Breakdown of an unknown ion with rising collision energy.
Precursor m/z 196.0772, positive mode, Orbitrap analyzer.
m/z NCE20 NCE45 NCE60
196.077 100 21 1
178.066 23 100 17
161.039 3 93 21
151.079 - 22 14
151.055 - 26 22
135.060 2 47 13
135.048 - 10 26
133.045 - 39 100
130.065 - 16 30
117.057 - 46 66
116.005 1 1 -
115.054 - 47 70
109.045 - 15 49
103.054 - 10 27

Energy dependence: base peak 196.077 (C10H11FNO2+) at low CE -> 133.045 (C9H6F+) at high CE.
- Identify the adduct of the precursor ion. [M+H]+
- Main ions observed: 178.066 C10H9FNO+, 161.039 C10H6FO+, 151.079 C9H10FN+, 151.055 C9H8FO+, 135.060 C9H8F+, 135.048 C8H6FN+, 133.045 C9H6F+, 130.065 C9H8N+
- Deduce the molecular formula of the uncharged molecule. C10H10FNO2
- Any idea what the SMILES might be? O=C(O)c1cc(F)cc2c1CNCC2
